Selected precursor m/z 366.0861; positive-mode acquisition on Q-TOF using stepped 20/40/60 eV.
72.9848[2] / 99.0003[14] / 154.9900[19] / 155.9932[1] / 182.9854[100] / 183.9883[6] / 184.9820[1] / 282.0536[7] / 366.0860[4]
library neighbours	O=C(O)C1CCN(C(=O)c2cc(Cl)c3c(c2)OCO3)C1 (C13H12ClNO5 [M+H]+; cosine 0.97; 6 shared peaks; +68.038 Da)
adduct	[M+H]+
neutral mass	365.0778
formula	C16H16ClN3O5
precursor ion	C16H17ClN3O5+
fragments	282.0536 C13H13ClNO4+, 182.9854 C8H4ClO3+, 154.9900 C7H4ClO2+, 99.0003 C5H4Cl+
rdbe	10
smiles	COC1CC(c2nnc(C)o2)N(C(=O)c2cc(Cl)c3c(c2)OCO3)C1
